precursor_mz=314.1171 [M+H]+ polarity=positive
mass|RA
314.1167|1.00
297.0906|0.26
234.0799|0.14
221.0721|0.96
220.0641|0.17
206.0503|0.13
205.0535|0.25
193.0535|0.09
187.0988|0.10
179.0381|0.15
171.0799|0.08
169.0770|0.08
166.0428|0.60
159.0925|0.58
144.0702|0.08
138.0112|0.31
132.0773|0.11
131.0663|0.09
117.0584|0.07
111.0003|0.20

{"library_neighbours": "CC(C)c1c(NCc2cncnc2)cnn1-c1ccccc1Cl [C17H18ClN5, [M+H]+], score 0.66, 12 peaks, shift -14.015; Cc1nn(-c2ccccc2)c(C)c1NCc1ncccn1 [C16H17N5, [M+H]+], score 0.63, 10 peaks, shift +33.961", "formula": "C16H16ClN5", "fragments": "297.0906 C16H14ClN4+, 221.0721 C11H12ClN3+, 220.0641 C11H11ClN3+, 205.0535 C11H10ClN2+, 111.0003 C6H4Cl+", "name": "1-(4-chlorophenyl)-5-ethyl-N-[(pyrimidin-2-yl)methyl]-1H-pyrazol-4-amine", "smiles": "CCc1c(NCc2ncccn2)cnn1-c1ccc(Cl)cc1", "instrument": "Bruker timsTOF Pro 2", "collision_energy": "stepped 20/40/60 eV", "ccs": "177.9"}
